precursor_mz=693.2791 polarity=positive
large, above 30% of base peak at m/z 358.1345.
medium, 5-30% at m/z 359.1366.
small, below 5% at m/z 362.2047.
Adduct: [2M+Na]+
Formula: C17H19F2N3O2
Instrument: Bruker timsTOF Pro 2
Collision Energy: 60 eV
Ccs: 253.3
